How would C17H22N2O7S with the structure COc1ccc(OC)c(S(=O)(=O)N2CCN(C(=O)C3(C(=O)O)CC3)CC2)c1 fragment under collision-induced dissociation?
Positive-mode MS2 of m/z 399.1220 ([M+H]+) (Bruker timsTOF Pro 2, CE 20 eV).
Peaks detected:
mass|RA
152.0716|9
179.0824|48
180.0899|80
287.1066|51
313.0858|8
363.1028|100
381.1123|88
399.1224|42
